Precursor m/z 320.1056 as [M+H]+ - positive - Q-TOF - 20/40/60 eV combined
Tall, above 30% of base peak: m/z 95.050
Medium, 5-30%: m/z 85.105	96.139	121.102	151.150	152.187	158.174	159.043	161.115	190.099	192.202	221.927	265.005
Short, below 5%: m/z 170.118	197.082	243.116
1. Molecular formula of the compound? C17H18ClNO3
2. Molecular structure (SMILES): c1ccc(Cl)c(OCC(=O)N(Cc2ccc(C)o2)C2CC2)c1
